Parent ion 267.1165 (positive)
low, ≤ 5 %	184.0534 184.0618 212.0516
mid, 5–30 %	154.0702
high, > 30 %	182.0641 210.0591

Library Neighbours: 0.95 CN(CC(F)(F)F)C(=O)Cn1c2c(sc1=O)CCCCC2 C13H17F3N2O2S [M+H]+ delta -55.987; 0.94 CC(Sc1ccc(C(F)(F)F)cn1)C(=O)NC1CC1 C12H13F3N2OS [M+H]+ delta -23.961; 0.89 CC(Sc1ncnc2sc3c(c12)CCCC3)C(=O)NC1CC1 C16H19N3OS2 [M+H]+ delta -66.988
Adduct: [M+H]+
Neutral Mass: 266.1089
Formula: C13H18N2O2S
Fragments: 210.0591 C10H12NO2S+, 182.0641 C9H12NOS+, 154.0702 C8H12NS+
Smiles: O=C(Cn1c2c(sc1=O)CCCCC2)NC1CC1
Instrument: Bruker timsTOF Pro 2
Collision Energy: 20 eV
Ccs: 159.8
